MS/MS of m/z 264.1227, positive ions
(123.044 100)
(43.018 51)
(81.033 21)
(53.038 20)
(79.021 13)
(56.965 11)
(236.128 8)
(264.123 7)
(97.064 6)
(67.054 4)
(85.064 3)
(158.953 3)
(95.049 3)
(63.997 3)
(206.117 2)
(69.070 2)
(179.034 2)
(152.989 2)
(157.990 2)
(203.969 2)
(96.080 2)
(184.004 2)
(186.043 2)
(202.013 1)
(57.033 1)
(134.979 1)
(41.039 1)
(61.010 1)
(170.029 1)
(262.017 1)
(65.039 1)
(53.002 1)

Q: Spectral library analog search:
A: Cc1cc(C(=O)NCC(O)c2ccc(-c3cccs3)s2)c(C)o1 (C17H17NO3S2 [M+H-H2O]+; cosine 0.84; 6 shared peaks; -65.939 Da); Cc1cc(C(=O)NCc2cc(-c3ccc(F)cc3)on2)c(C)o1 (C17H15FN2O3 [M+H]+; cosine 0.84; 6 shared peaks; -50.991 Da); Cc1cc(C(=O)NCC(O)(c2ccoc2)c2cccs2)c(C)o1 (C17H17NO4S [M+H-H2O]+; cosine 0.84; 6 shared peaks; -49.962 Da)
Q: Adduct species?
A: [M+H-H2O]+
Q: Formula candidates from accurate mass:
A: C14H19NO5 (-1.2 ppm), C10H15F4N5 (-1.3 ppm), C8H20N5O4P (+2.5 ppm); 7 CHNOPSFCl formulas within 5 ppm
Q: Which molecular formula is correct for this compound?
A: C14H19NO5
Q: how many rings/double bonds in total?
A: 6
Q: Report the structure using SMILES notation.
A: Cc1cc(C(=O)NCC2(C(=O)O)CCOCC2)c(C)o1
Q: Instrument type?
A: Orbitrap ID-X, MSn scans merged into one pseudo-MS2
Q: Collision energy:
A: NCE 20/30/40/60 merged
